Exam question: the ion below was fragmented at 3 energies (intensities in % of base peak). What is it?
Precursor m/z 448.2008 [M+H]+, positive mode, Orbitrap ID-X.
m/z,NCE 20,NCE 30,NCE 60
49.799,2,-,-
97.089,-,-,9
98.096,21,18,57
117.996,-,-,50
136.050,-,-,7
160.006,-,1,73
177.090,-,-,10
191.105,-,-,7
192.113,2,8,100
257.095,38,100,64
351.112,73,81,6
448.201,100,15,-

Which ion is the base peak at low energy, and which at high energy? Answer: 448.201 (C21H30N5O4S+) and 192.113 (C10H14N3O+), respectively.
Formula: C21H29N5O4S. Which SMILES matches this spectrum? Cc1noc(C)c1S(=O)(=O)N1CCC(COc2ccc3nc(C(C)(C)C)cn3n2)CC1.
